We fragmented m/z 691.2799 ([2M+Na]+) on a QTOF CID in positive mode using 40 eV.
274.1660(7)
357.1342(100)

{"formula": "C16H19FN4O3"}
